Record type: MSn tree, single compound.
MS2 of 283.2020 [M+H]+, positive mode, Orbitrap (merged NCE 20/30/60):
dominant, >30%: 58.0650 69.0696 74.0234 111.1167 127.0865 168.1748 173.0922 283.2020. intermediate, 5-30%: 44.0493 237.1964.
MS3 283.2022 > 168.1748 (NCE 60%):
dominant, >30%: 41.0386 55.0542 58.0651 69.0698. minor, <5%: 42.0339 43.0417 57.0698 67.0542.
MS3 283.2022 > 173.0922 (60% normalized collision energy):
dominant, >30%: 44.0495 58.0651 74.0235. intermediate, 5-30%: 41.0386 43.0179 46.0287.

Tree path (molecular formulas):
C15H27N2O3+ -(C4H5NO3)-> C11H22N+
C15H27N2O3+ -(C8H14)-> C7H13N2O3+
Provide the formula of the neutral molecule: C15H26N2O3. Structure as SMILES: C(N)(CC(=O)N(C1CCC(CC)CC1)C1CC1)C(=O)O.
